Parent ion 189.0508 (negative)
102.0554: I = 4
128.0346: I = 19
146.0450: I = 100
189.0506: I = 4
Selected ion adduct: [M-H]-. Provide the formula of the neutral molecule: C6H10N2O5. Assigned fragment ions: 146.0450 C5H8NO4-; 128.0346 C5H6NO3-; 102.0554 C4H8NO2-. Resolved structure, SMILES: NC(=O)NC(CCC(=O)O)C(=O)O. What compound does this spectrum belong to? Carglumic acid. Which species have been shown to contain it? Homo sapiens, Caenorhabditis elegans. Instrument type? Orbitrap ID-X. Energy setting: NCE 15%.
